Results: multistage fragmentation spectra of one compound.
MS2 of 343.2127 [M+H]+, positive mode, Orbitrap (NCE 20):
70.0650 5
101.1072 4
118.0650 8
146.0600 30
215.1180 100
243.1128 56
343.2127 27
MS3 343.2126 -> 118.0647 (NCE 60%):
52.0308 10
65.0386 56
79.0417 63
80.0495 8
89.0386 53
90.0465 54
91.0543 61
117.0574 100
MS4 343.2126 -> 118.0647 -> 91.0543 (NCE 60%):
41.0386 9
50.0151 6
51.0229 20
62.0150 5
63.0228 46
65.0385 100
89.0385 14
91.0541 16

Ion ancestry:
C19H27N4O2+ -(C11H19N3O2)-> C8H8N+ -(CHN)-> C7H7+
FORMULA: C19H26N4O2
SMILES: CN1CCN(C(=O)C2CCCN2C(=O)C2CC2c2ccncc2)CC1
